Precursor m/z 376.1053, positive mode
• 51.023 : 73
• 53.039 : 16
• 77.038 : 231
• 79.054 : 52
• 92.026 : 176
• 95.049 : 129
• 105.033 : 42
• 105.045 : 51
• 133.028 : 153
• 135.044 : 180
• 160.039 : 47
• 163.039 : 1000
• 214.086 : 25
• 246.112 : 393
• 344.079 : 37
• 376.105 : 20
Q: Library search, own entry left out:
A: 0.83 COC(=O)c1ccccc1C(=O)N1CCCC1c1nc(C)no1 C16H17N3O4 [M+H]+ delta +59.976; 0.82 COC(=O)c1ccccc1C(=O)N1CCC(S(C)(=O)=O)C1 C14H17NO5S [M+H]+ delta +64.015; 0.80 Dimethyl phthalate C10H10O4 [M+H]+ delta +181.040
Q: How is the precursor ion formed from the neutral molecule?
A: [M+H]+
Q: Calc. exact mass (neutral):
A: 375.0986
Q: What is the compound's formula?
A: C18H18ClN3O4
Q: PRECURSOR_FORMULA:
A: C18H19ClN3O4+
Q: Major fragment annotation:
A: 246.112 C14H16NO3+, 163.039 C9H7O3+, 135.044 C8H7O2+, 133.028 C8H5O2+, 77.038 C6H5+
Q: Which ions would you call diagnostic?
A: 105.033 = benzoyl, 77.038 = phenyl
Q: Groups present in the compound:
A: ester; amide; methoxy; benzene ring; piperidine; pyrimidine; aryl chloride
Q: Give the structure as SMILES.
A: c1nc(OC2CCCN(C(=O)c3ccccc3C(=O)OC)C2)ncc1Cl
Q: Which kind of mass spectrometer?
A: Orbitrap ID-X, MSn scans merged into one pseudo-MS2
Q: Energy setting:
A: stepped or merged NCE 15/20/40/60
